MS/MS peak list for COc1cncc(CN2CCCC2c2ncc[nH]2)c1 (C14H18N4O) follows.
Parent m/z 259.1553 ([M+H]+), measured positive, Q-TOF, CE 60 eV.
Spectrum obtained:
strong (>30%): 78.0346 [C5H4N+] 79.0424 [C5H5N+] 107.0372 122.0607 [C7H8NO+]
medium (5-30%): 65.0395 [C5H5+] 80.0265 92.0505 [C6H6N+] 94.0660 [C6H8N+] 95.0498 106.0292 [C6H4NO+]
weak (<5%): 67.0550 [C5H7+] 69.0456 [C3H5N2+] 90.0343 [C6H4N+] 109.0520
